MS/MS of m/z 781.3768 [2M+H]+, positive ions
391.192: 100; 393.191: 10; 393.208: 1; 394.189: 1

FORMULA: C18H26N6O2S
INSTRUMENT: Bruker timsTOF Pro 2
COLLISION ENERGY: 20 eV
CCS: 269.6
